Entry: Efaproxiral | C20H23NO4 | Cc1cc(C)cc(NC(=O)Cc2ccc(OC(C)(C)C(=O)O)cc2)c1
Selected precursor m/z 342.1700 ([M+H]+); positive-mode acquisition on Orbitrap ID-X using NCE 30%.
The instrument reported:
Short (up to 5%): m/z 59.049 [C3H7O+],69.034 [C4H5O+],147.081 [C10H11O+]
Medium (5 to 30%): m/z 87.044 [C4H7O2+],107.049 [C7H7O+],296.165 [C19H22NO2+]
Tall (over 30%): m/z 122.097 [C8H12N+],256.134 [C16H18NO2+]
